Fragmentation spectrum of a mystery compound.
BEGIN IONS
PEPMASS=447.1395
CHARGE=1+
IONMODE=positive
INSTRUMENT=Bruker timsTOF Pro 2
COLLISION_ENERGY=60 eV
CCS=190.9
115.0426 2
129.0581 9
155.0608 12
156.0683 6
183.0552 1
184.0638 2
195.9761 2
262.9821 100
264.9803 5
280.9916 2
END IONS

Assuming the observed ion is [M+H]+, M is 447.1395 - 1.0073 = 446.1322 Da.
Allowing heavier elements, C21H27BrN4O2 fits at +1.1 ppm (RDBE 10).
Diagnostic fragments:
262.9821 C11H8BrN2O+, loss of C10H20N2O
156.0683 C10H8N2+, loss of C11H20BrN2O2
155.0608 C10H7N2+, loss of C11H21BrN2O2
Substructure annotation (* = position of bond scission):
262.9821 *C(=O)c1cc(C)n(-c2ccccc2Br)n1
156.0683 *c1cc(C)n(-c2ccccc2*)n1
155.0608 *c1cc(C)n(-c2ccccc2*)n1
The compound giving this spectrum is 2-{1-[1-(2-bromophenyl)-5-methyl-1H-pyrazole-3-carbonyl]piperidin-3-yl}oxan-4-amine, C21H27BrN4O2, SMILES Cc1cc(C(=O)N2CCCC(C3CC(N)CCO3)C2)nn1-c1ccccc1Br.
